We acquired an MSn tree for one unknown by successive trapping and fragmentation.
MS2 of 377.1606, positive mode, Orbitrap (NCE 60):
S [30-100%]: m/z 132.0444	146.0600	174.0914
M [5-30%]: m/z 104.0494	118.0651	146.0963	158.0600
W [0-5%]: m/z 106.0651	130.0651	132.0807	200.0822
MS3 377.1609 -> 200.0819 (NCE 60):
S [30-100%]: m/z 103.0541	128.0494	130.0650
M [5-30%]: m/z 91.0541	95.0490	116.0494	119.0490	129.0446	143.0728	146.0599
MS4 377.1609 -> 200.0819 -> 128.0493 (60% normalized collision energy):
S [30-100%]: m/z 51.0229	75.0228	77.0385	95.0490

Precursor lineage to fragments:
C21H21N4O3+ -(C10H11NO2)-> C11H10N3O+ -(C2H4N2O)-> C9H6N+
1. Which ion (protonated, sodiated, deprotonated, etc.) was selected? [M+H]+
2. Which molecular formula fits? C21H20N4O3
3. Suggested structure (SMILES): O=C(CCC1Cc2ccccc2NC1=O)Nc1c(-c2ccccc2)[nH][nH]c1=O
